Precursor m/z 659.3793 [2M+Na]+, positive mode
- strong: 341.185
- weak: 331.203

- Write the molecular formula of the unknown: C18H26N2O3
- Formula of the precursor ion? C36H52N4NaO6+
- MS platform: Bruker timsTOF Pro 2
- Energy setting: 40 eV
- Collision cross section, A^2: 246.2
